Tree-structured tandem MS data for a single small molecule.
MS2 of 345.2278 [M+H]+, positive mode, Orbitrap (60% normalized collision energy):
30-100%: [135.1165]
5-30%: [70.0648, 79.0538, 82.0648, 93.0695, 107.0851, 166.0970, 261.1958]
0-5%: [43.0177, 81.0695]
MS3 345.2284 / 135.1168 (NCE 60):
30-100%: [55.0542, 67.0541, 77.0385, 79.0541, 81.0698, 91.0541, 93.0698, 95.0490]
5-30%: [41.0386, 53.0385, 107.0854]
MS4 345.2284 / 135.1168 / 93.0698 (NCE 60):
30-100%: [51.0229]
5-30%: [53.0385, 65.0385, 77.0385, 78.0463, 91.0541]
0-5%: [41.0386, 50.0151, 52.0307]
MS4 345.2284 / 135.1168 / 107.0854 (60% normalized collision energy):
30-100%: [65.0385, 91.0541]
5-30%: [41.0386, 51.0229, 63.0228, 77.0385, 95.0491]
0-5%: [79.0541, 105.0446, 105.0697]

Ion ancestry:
C19H29N4O2+, minus C9H14N4O2 gives C10H15+, minus C3H6 gives C7H9+
C19H29N4O2+, minus C9H14N4O2 gives C10H15+, minus C2H4 gives C8H11+
- Predicted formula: C19H28N4O2
- Any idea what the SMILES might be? Cc1nc(C2CCCN2CC(=O)NC2C3CC4CC(C3)CC2C4)no1
